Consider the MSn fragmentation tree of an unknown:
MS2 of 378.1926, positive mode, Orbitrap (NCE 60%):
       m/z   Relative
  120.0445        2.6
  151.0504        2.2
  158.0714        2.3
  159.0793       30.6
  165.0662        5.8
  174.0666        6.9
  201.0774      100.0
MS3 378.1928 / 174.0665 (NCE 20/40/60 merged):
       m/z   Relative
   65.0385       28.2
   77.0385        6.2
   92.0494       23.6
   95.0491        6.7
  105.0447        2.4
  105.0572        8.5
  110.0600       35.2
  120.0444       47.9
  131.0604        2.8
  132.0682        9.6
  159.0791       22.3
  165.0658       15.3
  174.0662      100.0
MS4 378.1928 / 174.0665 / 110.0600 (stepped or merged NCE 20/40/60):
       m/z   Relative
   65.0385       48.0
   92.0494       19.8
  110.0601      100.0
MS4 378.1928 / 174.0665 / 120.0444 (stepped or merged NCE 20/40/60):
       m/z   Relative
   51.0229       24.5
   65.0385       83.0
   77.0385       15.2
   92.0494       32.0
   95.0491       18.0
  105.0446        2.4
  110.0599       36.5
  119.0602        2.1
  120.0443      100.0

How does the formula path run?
C21H24N5O2+, minus C12H16N2O gives C9H8N3O+, minus C3N2 gives C6H8NO+
C21H24N5O2+, minus C12H16N2O gives C9H8N3O+, minus C2H2N2 gives C7H6NO+
- Which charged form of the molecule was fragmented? [M+H]+
- Elemental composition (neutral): C21H23N5O2
- Proposed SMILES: CC1CN(C(=O)NCc2ccc(-n3ccnc3)nc2)CC(c2ccccc2)O1
